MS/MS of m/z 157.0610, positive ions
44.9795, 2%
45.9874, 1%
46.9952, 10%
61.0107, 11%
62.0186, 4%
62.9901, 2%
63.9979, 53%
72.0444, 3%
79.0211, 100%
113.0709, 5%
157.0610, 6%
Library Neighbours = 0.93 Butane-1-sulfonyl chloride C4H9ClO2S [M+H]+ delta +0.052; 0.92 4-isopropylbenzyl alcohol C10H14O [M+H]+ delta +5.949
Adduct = [M+H]+
Formula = C6H8N2O3
Fragments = 113.0709 C5H9N2O+
Neutral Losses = CO2 (carbon dioxide) to 113.0709
Groups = carboxylic acid
Smiles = o1c(C(=O)O)cnc1N(C)C
Instrument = Orbitrap ID-X, MSn scans merged into one pseudo-MS2
Collision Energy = merged NCE 20/30/40/60
